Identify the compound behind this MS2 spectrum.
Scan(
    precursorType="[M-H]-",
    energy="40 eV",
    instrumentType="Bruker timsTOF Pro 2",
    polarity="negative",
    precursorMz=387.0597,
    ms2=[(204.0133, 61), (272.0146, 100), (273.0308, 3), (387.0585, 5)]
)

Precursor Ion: C17H15N4O3S2-
Formula: C17H16N4O3S2
Groups: amide, benzene ring, thiazole
Smiles: CC(C)(C)c1nnc(NC(=O)c2cnc(-c3ccc4c(c3)OCO4)s2)s1
